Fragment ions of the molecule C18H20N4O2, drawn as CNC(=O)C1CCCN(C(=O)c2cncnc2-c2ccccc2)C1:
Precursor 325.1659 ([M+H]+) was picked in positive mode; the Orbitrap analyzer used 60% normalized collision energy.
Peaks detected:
53.0022 39
84.0807 9
104.0494 7
128.0495 69
130.0288 6
130.0652 3
137.0397 4
146.0601 58
155.0604 20
156.0444 28
158.0601 3
183.0554 100
